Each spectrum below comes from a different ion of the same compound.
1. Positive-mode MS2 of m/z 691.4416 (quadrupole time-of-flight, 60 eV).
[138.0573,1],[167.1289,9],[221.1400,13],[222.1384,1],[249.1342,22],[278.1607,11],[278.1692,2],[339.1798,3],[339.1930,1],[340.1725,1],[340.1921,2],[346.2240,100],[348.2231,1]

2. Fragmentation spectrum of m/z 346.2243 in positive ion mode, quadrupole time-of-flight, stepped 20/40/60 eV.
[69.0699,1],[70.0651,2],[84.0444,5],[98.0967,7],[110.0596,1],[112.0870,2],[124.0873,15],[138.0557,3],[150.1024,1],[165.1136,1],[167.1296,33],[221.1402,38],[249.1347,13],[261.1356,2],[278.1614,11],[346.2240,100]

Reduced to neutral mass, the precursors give 345.2172 from 691.4416 as [2M+H]+, 345.2170 from 346.2243 as [M+H]+.
1. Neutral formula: C18H27N5O2
2. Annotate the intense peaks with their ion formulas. from the [2M+H]+ precursor, 346.2240 C18H28N5O2+; 278.1607 C13H20N5O2+; 249.1342 C12H17N4O2+; 221.1400 C11H17N4O+; 167.1289 C8H15N4+
3. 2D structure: CC(C)c1nnc2n1CCN(C(=O)C1CC(=O)N(C3CCCC3)C1)C2
